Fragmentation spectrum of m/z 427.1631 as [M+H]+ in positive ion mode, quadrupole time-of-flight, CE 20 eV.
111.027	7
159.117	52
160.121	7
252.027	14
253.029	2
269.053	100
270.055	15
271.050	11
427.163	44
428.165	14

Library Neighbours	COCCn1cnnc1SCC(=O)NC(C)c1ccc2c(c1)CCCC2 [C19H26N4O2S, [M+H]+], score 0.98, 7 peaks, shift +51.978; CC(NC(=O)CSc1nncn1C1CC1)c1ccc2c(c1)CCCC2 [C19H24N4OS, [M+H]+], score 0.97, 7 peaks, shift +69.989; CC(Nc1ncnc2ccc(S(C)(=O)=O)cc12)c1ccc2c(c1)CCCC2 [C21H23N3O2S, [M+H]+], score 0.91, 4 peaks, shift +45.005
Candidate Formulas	C22H26N4OS2 (+2.4 ppm), C18H31FO6S2 (+2.9 ppm), C20H17F3N8 (+7.0 ppm), C17H31ClN2O6S (-7.8 ppm), C18H26F4N2O3S (-9.9 ppm); 197 CHNOPSFCl formulas within 10 ppm
Formula	C22H26N4OS2
Precursor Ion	C22H27N4OS2+
Fragments	269.053 C10H13N4OS2+; 252.027 C10H10N3OS2+; 159.117 C12H15+; 111.027 C6H7S+
Smiles	C(C)(NC(=O)CSc1nncn1CCc1cccs1)c1ccc2c(c1)CCCC2
